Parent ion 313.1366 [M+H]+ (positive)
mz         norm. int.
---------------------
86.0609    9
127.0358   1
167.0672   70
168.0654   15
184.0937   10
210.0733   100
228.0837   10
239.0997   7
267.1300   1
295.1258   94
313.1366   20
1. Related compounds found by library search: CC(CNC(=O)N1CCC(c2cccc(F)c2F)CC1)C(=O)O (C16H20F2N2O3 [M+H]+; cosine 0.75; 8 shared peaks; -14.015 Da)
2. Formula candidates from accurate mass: C15H18F2N2O3 (+2.5 ppm), C8H15F3N8O2 (+7.4 ppm), C12H22F2N2O3S (-8.3 ppm); 40 CHNOPSFCl formulas within 10 ppm
3. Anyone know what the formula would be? C15H18F2N2O3
4. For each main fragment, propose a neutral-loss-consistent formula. 295.1258 C15H17F2N2O2+; 239.0997 C12H13F2N2O+; 210.0733 C11H10F2NO+; 184.0937 C10H12F2N+; 168.0654 C8H10NO3+; 167.0672 C10H9F2+; 86.0609 C4H8NO+
5. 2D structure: CC(CNC(=O)N1CCc2c(F)cc(F)cc2C1C)C(=O)O
6. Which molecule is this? 3-[(5,7-difluoro-1-methyl-1,2,3,4-tetrahydroisoquinoline-2-carbonyl)amino]-2-methylpropanoic acid
7. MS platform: Bruker timsTOF Pro 2
8. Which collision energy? 20 eV
9. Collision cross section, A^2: 172.2
